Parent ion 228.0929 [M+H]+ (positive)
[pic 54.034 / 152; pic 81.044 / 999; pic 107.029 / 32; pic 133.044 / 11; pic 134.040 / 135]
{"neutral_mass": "227.0859", "candidate_formulas": "C6H18N3O2PS (-0.5 ppm), C13H10FN3 (-1.1 ppm), C7H18ClN3OS (-1.3 ppm), C5H14FN5O2S (+1.8 ppm)", "formula": "C13H10FN3", "class": "Benzene and substituted derivatives / Benzonitriles", "groups": "nitrile, benzene ring, imidazole, aryl fluoride", "smiles": "N#Cc1ccc(C2CCc3cncn32)c(F)c1", "name": "osilodrostat", "instrument": "Orbitrap ID-X", "collision_energy": "NCE 60"}
